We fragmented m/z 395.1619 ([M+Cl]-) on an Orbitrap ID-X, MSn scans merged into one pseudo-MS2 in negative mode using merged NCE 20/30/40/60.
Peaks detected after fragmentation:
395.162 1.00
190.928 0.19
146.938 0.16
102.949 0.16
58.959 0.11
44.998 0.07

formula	C21H28O5
smiles	CC12C=CC(=O)C=C1CCC1C2C(O)CC2(C)C1CCC2(O)C(=O)CO
name	prednisolone
